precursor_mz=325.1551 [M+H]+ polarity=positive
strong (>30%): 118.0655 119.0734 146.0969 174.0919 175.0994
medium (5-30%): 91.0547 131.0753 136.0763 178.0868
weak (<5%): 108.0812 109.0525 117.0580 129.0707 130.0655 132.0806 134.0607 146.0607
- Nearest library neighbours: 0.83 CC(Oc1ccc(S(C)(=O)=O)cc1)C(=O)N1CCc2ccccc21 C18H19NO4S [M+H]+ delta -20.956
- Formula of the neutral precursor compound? C19H20N2O3
- Precursor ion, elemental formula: C19H21N2O3+
- Fragment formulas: 175.0994 C11H13NO+, 174.0919 C11H12NO+, 146.0969 C10H12N+, 119.0734 C8H9N+, 118.0655 C8H8N+
- Suggested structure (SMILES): CC(=O)Nc1ccc(OC(C)C(=O)N2CCc3ccccc32)cc1
- Instrument: Bruker timsTOF Pro 2
- Which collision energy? 40 eV
- CCS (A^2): 183.1
